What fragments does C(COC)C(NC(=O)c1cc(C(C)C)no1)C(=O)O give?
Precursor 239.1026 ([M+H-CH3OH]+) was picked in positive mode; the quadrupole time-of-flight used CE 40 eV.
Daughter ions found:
over 30%: [138.055 [C7H8NO2+] 151.052 [C7H7N2O2+] 96.008 [C4H2NO2+] 121.040 [C6H5N2O+] 68.013 [C3H2NO+] 163.087 [C9H11N2O+] 123.056 [C6H7N2O+] 82.029 [C4H4NO+] 95.024 [C4H3N2O+] 84.045 [C4H6NO+] 110.060 [C6H8NO+]]
5 to 30%: [81.045 193.100 [C10H13N2O2+] 80.050 [C5H6N+] 74.024 [C2H4NO2+] 83.049 [C5H7O+]]
Collision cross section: 165.7
